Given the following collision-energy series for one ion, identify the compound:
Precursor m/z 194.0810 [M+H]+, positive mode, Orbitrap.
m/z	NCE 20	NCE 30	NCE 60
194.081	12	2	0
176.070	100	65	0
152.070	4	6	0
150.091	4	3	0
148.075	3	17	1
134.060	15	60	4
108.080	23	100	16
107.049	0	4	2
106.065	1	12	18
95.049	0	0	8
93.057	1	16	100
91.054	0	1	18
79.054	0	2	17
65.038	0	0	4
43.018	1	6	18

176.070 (C10H10NO2+) rules the low-energy spectrum, and 93.057 (C6H7N+) rules the high-energy one.
Main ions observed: 176.070 C10H10NO2+; 148.075 C9H10NO+; 134.060 C8H8NO+; 108.080 C7H10N+; 106.065 C7H8N+; 93.057 C6H7N+; 91.054 C7H7+; 79.054 C6H7+
Molecular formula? C10H11NO3
Connectivity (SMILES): CC(=O)Nc1cccc(C(=O)O)c1C
Name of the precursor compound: 3-ACETAMIDO-2-METHYLBENZOIC ACID
